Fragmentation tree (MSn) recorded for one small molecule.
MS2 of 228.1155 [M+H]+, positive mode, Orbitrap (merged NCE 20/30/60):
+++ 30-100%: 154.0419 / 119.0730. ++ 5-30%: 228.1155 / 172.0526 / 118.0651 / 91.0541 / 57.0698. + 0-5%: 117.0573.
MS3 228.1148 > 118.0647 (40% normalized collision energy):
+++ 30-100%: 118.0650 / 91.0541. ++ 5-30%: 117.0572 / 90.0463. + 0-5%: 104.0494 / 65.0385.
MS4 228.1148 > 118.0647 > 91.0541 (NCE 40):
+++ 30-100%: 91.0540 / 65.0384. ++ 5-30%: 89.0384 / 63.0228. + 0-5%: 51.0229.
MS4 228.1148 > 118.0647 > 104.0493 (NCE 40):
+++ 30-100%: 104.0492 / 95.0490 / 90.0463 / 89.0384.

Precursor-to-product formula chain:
C12H19ClNO+ -(C4H11ClO)-> C8H8N+ -(CHN)-> C7H7+
C12H19ClNO+ -(C4H11ClO)-> C8H8N+ -(CH2)-> C7H6N+
Empirical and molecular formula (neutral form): C12H18ClNO. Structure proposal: CC(C)(C)NCC(O)c1ccccc1Cl.
